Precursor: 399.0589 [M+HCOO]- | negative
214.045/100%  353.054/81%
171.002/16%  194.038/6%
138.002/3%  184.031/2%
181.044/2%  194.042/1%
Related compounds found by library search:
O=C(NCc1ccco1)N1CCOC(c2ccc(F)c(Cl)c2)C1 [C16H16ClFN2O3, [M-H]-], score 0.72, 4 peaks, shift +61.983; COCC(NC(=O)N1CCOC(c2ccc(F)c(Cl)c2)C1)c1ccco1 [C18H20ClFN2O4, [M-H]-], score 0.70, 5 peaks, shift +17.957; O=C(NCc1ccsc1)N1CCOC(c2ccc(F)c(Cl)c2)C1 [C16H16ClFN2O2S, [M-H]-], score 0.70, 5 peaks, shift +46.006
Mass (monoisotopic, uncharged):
354.0605
Candidate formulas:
C16H16ClFN2O2S (+0.5 ppm), C9H13ClF2N8OS (+4.9 ppm), C11H22ClF2O4PS (-7.4 ppm), C13H20Cl2N2O3S (+10.0 ppm); 144 CHNOPSFCl formulas within 10 ppm
Anyone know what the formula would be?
C16H16ClFN2O2S
The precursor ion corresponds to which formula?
C17H17ClFN2O4S-
What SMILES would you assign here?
O=C(NCc1cccs1)N1CCOC(c2ccc(F)c(Cl)c2)C1
Instrument:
Bruker timsTOF Pro 2
Collision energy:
20 eV
CCS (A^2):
191.4
